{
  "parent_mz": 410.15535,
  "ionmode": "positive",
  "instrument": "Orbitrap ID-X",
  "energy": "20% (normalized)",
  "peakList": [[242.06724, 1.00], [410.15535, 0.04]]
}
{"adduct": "[M+H]+", "formula": "C17H18F3N7O2", "precursor_ion": "C17H19F3N7O2+", "fragments": "242.06724 C11H8N5O2+", "smiles": "Cc1c(C(=O)N2CCN(CC(F)(F)F)CC2)cnn1-c1nn2cccc2c(=O)[nH]1"}
